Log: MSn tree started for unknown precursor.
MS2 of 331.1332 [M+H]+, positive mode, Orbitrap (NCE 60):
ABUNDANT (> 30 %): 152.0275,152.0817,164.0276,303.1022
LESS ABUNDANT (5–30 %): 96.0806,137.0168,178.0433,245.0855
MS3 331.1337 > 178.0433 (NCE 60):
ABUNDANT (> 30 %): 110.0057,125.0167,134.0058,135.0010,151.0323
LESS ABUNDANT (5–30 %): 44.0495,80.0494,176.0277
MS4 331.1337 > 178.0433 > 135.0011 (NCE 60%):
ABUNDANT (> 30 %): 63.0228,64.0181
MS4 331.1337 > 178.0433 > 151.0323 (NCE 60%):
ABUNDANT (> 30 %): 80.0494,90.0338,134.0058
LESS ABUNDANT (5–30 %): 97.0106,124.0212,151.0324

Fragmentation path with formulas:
C15H19N6OS+ -(C7H11N3O)-> C8H8N3S+ -(C2H5N)-> C6H3N2S+
C15H19N6OS+ -(C7H11N3O)-> C8H8N3S+ -(CHN)-> C7H7N2S+
{"formula": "C15H18N6OS", "smiles": "c1csc2c(N3CCC(c4n[nH]c(=O)n4CC)CC3)ncnc12"}
